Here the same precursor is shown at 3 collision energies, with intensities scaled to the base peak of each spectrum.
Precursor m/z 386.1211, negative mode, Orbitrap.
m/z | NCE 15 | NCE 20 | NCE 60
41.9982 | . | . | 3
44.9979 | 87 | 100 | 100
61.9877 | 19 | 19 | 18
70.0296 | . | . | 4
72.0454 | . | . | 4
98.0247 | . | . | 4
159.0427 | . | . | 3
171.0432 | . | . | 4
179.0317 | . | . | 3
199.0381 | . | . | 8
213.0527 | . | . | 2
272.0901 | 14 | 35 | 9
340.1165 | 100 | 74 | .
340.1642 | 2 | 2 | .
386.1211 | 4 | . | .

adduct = [M+HCOO]-
formula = C17H18F3NO3
smiles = CC(O)(CNC(=O)CCc1ccc(C(F)(F)F)cc1)c1ccco1
